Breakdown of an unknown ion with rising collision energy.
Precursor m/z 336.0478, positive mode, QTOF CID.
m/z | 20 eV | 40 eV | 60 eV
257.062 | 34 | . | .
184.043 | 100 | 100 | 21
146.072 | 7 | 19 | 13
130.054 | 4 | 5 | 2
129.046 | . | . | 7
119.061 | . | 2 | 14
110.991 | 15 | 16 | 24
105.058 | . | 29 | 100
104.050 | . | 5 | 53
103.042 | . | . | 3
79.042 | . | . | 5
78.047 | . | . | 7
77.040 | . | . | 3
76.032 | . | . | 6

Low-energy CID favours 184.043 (C8H10NO2S+), whereas high-energy CID favours 105.058 (C7H7N+).
- What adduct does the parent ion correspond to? [M+H]+
- Assign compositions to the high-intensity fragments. 257.062 C13H11N3OS+; 184.043 C8H10NO2S+; 146.072 C8H8N3+; 110.991 C5H3OS+; 105.058 C7H7N+; 104.050 C7H6N+
- What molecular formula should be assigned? C14H13N3O3S2
- 2D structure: CS(=O)(=O)c1cccc(NCc2noc(-c3cccs3)n2)c1
